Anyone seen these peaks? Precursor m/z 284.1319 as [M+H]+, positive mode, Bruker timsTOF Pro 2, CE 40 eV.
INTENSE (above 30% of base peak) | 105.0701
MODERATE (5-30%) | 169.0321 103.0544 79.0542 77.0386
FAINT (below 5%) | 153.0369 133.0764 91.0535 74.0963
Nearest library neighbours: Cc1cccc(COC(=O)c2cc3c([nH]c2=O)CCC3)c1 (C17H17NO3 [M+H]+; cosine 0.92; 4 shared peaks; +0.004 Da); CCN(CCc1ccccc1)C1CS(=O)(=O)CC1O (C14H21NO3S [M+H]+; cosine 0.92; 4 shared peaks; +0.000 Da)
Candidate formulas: C14H21NO3S (+1.4 ppm), C11H19F2NO5 (+5.3 ppm), C10H21NO8 (-7.4 ppm); 19 CHNOPSFCl formulas within 10 ppm
Determine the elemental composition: C14H21NO3S
Resolved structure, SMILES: Cc1ccc(S(=O)(=O)CC(=O)NCC(C)C)cc1C
